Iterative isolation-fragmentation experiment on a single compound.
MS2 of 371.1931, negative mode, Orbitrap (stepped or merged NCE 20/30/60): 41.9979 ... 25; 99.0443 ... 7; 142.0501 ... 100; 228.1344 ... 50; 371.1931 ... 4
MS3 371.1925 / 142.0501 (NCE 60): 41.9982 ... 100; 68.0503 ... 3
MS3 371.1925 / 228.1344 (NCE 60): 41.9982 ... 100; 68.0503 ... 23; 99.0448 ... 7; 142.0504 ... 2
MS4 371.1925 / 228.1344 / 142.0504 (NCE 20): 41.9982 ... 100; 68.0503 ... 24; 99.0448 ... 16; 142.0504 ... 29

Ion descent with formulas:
C16H27N4O6-, minus C10H19N3O3 gives C6H8NO3-
C16H27N4O6-, minus C6H9NO3 gives C10H18N3O3-, minus C4H10N2 gives C6H8NO3-
Adduct: [M-H]-. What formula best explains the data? C16H28N4O6. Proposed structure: CC(C)C(NC(=O)N1CCN(C(=O)NC(C(=O)O)C(C)C)CC1)C(=O)O.
